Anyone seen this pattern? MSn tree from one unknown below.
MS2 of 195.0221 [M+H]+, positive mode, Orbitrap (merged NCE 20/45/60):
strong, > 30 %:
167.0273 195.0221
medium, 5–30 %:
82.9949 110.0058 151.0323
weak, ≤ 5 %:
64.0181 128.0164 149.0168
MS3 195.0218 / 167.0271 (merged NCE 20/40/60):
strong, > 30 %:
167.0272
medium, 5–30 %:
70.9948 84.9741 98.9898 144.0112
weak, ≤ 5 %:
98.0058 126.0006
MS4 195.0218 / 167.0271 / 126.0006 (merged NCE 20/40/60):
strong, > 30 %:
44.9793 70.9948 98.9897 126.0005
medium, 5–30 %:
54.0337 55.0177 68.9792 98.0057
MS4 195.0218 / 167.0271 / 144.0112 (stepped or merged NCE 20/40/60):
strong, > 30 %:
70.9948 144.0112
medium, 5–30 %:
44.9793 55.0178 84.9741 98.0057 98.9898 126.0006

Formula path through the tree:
C8H7N2O2S+, minus CO gives C7H7N2OS+, minus C2H3N gives C5H4NOS+
Question: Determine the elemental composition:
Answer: C8H6N2O2S
Question: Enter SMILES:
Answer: Cc1nsc2ncc(C(=O)O)cc12
